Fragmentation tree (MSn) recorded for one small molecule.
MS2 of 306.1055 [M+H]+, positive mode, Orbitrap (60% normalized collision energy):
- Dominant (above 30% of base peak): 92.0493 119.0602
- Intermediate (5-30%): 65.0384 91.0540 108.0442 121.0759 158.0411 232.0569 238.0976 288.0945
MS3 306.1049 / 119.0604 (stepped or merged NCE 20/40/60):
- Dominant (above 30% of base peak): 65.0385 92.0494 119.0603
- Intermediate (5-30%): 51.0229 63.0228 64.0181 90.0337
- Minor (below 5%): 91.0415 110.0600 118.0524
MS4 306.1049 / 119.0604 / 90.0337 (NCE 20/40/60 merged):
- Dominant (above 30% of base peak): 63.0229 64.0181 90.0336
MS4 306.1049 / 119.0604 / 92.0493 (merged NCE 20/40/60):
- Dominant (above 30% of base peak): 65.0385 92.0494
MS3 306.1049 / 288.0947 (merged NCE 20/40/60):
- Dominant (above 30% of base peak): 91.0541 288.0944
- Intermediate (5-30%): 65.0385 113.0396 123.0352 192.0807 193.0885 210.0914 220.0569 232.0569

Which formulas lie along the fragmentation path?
C15H14F2N3O2+, minus C8H7F2NO2 gives C7H7N2+, minus CH3N gives C6H4N+
C15H14F2N3O2+, minus C8H7F2NO2 gives C7H7N2+, minus CHN gives C6H6N+
C15H14F2N3O2+, minus H2O gives C15H12F2N3O+
Formula	C15H13F2N3O2
Smiles	O=C(Nc1ccc(OC(F)F)cc1)c1cc2c(nn1)CCC2
